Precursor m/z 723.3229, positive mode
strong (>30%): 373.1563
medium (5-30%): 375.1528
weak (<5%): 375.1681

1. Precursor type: [2M+Na]+
2. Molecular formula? C18H26N2O3S
3. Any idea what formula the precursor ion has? C36H52N4NaO6S2+
4. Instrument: Bruker timsTOF Pro 2
5. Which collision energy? 60 eV
6. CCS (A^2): 261.9
